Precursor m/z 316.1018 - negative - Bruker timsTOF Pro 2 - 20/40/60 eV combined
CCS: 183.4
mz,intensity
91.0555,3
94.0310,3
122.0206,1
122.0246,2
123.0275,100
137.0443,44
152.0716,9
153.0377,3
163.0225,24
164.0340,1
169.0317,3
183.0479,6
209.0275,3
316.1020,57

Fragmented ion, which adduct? [M-H]-
What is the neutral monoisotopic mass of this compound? 317.1086
Can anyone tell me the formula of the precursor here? C17H18NO3S-
Main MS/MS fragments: 209.0275 C10H9O3S-; 163.0225 C9H7OS-; 153.0377 C8H9OS-; 152.0716 C8H10NO2-; 137.0443 C8H9S-; 123.0275 C7H7S-
Give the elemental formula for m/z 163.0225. C9H7OS-
What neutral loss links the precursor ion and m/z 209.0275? C7H9N
Candidate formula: C17H19NO3S
What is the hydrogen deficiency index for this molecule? 9
What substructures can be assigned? amide, methoxy, thioether, benzene ring
Give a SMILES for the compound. COc1cc(NC(=O)CSc2ccc(C)cc2)cc(OC)c1
Known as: N-(3,5-dimethoxyphenyl)-2-[(4-methylphenyl)sulfanyl]acetamide
